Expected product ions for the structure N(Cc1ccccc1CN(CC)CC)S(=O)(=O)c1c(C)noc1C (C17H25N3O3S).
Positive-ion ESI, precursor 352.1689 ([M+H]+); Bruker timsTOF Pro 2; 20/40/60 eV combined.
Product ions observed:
#1 peak_mz 352.1697; h 97
#2 peak_mz 279.0803; h 8
#3 peak_mz 176.1435; h 4
#4 peak_mz 160.0067; h 13
#5 peak_mz 158.0969; h 8
#6 peak_mz 143.0736; h 5
#7 peak_mz 132.0829; h 2
#8 peak_mz 131.0857; h 4
#9 peak_mz 120.0802; h 6
#10 peak_mz 118.0654; h 100
#11 peak_mz 117.9960; h 14
#12 peak_mz 117.0607; h 10
#13 peak_mz 115.0547; h 2
#14 peak_mz 105.0701; h 11
#15 peak_mz 91.0545; h 10
#16 peak_mz 74.0965; h 3
Collision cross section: 178.3
